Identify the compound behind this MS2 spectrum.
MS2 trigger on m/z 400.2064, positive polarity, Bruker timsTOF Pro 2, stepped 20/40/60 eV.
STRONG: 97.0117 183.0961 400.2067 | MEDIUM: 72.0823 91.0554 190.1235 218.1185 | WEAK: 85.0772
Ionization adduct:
[M+H]+
Predicted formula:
C22H29N3O2S
Candidate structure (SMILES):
CC(C)C(NC(=O)Cc1ccccc1)C(=O)N1CCN(Cc2cccs2)CC1
